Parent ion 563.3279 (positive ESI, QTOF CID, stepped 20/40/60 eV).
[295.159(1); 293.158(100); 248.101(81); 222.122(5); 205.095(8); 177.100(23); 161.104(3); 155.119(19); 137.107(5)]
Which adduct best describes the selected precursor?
[2M+Na]+
Which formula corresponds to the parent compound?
C12H22N4O3
Molecular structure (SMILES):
N(C(=O)CN(C)C1CCCCNC1=O)C(=O)NCC
